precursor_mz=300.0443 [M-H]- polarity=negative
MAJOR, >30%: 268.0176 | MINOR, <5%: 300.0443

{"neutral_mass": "301.0521", "formula": "C14H11N3O3S", "fragments": "268.0176 C13H6N3O2S-", "rdbe": "11", "smiles": "COC(=O)Nc1nc2ccc(C(=O)c3cccs3)cc2[nH]1", "name": "nocodazole", "instrument": "Orbitrap ID-X", "collision_energy": "NCE 30%"}
